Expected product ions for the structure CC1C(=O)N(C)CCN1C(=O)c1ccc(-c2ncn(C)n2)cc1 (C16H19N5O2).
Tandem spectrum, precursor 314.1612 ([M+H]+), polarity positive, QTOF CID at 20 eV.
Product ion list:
S (> 30 %): 186.0666 [C10H8N3O+] 243.1249 [C13H15N4O+]
M (5–30 %): 229.1092 [C12H13N4O+] 314.1622 [C16H20N5O2+]
W (≤ 5 %): 286.1666 [C15H20N5O+]
CCS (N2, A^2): 180.3
